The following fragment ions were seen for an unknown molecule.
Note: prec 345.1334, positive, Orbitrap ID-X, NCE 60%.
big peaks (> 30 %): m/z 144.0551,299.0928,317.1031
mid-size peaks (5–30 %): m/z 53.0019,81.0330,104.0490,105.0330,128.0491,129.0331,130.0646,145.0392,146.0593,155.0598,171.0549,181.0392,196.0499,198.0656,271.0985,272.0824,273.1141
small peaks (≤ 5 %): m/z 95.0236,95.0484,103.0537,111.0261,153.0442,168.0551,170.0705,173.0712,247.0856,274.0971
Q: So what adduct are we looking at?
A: [M+H]+
Q: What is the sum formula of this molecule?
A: C20H16N4O2
Q: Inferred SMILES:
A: CCOC(=O)c1cnc2nc(-c3ccccc3)nn2c1-c1ccccc1
Q: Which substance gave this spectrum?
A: ethyl 2,7-diphenyl[1,2,4]triazolo[1,5-a]pyrimidine-6-carboxylate
